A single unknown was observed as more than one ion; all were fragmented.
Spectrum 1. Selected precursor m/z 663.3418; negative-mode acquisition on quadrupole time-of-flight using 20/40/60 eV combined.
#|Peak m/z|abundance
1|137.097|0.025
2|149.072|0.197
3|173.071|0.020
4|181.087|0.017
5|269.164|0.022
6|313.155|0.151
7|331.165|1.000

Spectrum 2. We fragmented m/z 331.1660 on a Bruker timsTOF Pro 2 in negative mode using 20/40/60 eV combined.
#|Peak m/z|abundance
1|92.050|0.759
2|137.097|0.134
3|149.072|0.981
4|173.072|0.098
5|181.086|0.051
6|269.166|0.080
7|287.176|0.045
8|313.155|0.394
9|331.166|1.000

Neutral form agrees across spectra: 332.1745 from 663.3418 as [2M-H]-, 332.1733 from 331.1660 as [M-H]-.
Elemental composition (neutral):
C18H24N2O4
Key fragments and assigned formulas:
from the [2M-H]- precursor, 331.165 C18H23N2O4-, 313.155 C18H21N2O3-, 149.072 C8H9N2O-
Q: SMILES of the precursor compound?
CNC(=O)c1ccccc1NC(=O)CC1(CC(=O)O)CCCCC1
